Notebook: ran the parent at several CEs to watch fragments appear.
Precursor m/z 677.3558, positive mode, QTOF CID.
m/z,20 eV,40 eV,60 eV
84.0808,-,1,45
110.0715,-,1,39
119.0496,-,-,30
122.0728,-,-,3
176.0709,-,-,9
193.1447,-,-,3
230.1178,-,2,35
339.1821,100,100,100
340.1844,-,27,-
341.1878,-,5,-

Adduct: [2M+H]+
Fragments: 339.1821 C19H23N4O2+, 230.1178 C14H16NO2+, 119.0496 C8H7O+, 110.0715 C5H8N3+, 84.0808 C5H10N+
Formula: C19H22N4O2
Smiles: c1(N(C)C2CCN(C(=O)C3Cc4ccccc4O3)CC2)cccnn1
